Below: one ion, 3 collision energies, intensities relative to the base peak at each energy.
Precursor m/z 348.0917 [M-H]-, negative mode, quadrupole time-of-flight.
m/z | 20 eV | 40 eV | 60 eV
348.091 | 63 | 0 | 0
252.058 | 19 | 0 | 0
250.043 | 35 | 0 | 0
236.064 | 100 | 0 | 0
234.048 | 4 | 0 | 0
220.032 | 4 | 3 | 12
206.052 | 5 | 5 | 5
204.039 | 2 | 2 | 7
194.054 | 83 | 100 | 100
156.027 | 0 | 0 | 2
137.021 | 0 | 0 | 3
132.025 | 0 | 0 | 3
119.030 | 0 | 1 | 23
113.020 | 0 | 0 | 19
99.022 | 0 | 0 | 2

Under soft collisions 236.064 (C11H8F2N3O-) leads; under hard collisions 194.054 (C9H6F2N3-) leads.
FRAGMENTS: 250.043 C11H6F2N3O2-; 236.064 C11H8F2N3O-; 194.054 C9H6F2N3-; 113.020 C6H3F2-
FORMULA: C15H13F2N5O3
NAME: N-[3-(2,3-difluorophenyl)-1H-pyrazol-5-yl]-2-[(3-methyl-1,2,4-oxadiazol-5-yl)methoxy]acetamide
SMILES: C(=O)(COCc1nc(C)no1)Nc1cc(-c2cccc(F)c2F)n[nH]1
